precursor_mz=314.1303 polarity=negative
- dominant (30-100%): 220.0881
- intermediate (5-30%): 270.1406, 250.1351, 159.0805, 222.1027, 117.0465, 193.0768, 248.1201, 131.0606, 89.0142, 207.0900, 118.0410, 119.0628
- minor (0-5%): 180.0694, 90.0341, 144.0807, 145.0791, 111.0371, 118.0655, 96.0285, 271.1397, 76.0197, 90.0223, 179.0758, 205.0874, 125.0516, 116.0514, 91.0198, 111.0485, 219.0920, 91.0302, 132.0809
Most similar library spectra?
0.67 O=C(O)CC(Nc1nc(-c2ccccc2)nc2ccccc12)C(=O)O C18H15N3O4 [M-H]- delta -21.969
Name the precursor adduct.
[M-H]-
Possible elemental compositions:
C17H18FN3O2 (-2.3 ppm), C12H21F4N3S (-5.3 ppm), C15H17F4N3 (+5.4 ppm), C9H25N5O3S2 (-7.3 ppm); 35 CHNOPSFCl formulas within 10 ppm
Formula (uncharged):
C17H18FN3O2
Major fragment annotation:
270.1406 C16H17FN3-; 250.1351 C16H16N3-; 222.1027 C14H12N3-; 220.0881 C14H10N3-; 159.0805 C11H11O-; 131.0606 C8H7N2-; 90.0341 C6H4N-; 89.0142 C5HN2-
Best-matching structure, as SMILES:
c1(N2CCN(Cc3ccc(C(=O)O)cc3)CC2)ncccc1F
Instrument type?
Bruker timsTOF Pro 2
CE:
40 eV
Collision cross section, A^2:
190.3
